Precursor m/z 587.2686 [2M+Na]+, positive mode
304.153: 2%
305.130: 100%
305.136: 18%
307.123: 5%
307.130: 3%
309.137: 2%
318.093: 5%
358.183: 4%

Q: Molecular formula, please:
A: C14H22N2O2S
Q: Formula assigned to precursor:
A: C28H44N4NaO4S2+
Q: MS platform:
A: Bruker timsTOF Pro 2
Q: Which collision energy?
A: 20 eV
Q: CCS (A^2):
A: 241.6
